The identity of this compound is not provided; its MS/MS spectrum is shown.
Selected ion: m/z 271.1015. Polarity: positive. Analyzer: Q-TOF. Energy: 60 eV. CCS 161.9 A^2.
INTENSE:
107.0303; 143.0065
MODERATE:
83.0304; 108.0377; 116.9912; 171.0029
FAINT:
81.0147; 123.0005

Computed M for [M+H]+: 271.1015 - 1.0073 = 270.0942
Mass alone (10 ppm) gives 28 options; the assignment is C13H16ClFN2O, error +2.6 ppm, RDBE 6.
My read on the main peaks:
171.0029 C8H5ClFO+, loss of C5H12N2
143.0065 C7H5ClF+, loss of C6H12N2O
108.0377 C7H5F+, loss of C6H12ClN2O
107.0303 C7H4F+, loss of C6H13ClN2O
Rough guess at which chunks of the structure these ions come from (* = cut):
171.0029 *C(=O)c1cc(C)c(F)cc1Cl
143.0065 *c1cc(C)c(F)cc1Cl
108.0377 *c1cc(C)c(F)cc1*
107.0303 *c1cc(C)c(F)cc1*
Output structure Cc1cc(C(=O)N(C)C2CCNC2)c(Cl)cc1F, formula C13H16ClFN2O.
